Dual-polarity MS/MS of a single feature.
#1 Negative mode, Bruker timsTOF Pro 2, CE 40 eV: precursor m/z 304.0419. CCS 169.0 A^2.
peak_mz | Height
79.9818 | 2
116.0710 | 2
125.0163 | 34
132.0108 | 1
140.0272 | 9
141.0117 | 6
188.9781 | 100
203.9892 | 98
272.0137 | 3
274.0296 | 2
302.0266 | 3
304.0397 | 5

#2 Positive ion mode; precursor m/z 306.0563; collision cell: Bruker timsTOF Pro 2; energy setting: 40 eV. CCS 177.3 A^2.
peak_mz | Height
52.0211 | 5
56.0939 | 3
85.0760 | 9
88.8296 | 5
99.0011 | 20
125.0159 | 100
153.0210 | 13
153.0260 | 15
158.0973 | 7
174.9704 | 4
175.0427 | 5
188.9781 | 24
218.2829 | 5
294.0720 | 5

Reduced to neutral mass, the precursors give 305.0492 from 304.0419 as [M-H]-, 305.0490 from 306.0563 as [M+H]+.
1. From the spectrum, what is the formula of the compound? C12H16ClNO4S
2. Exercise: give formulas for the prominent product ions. from the [M-H]- precursor, 272.0137 C11H11ClNO3S-; 203.9892 C7H7ClNO2S-; 188.9781 C7H6ClO2S-; 125.0163 C7H6Cl-
3. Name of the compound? 3-chloro-N-{[3-(hydroxymethyl)oxetan-3-yl]methyl}-4-methylbenzene-1-sulfonamide
4. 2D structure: Cc1ccc(S(=O)(=O)NCC2(CO)COC2)cc1Cl
